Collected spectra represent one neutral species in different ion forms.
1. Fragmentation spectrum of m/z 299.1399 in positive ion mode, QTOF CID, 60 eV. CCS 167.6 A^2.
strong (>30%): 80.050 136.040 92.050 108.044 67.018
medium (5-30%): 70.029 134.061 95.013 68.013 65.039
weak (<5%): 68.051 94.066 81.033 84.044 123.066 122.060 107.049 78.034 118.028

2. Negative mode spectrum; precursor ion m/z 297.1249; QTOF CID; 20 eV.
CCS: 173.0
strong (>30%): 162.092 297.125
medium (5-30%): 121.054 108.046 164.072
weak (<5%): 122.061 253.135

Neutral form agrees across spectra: 298.1326 from 299.1399 as [M+H]+; 298.1322 from 297.1249 as [M-H]-.
Write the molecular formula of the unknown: C17H18N2O3
For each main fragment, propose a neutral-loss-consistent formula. from the [M+H]+ precursor, 136.040 C7H6NO2+; 108.044 C6H6NO+; 92.050 C6H6N+; 80.050 C5H6N+; 67.018 C4H3O+
SMILES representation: Cc1ccc2c(c1)N(C(=O)c1c[nH]c(C)cc1=O)CC(C)O2
